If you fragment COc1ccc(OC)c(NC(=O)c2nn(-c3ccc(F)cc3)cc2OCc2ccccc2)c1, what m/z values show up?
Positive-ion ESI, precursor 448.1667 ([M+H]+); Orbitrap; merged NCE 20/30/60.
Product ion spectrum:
S (above 30% of base peak): 91.054 [C7H7+],205.041 [C10H6FN2O2+],223.051,269.109 [C16H14FN2O+]
M (5-30%): 122.040,138.055 [C7H8NO2+],148.112,153.078 [C8H11NO2+],244.133,357.112,430.157 [C25H21FN3O3+],448.169 [C25H23FN3O4+]
